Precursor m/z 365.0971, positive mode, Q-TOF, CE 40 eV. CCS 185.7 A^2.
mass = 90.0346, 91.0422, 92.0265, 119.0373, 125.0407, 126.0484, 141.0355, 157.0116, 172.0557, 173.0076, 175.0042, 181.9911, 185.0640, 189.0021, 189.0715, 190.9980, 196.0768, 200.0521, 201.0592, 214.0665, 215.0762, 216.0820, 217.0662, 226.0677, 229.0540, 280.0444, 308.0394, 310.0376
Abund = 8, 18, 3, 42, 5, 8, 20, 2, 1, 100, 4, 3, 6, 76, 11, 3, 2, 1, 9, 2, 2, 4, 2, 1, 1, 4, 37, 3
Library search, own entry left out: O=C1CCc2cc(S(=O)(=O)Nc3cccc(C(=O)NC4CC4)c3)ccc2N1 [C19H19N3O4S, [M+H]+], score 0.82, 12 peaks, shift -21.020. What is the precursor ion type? [M+H]+. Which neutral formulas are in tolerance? C17H17FN2O4S (+1.4 ppm), C10H25N2O6PS2 (+1.8 ppm), C16H16N2O8 (-2.3 ppm); 140 CHNOPSFCl formulas within 10 ppm. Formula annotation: C17H17FN2O4S. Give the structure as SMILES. COc1ccc(S(=O)(=O)Nc2cccc(C(=O)NC3CC3)c2)c(F)c1.
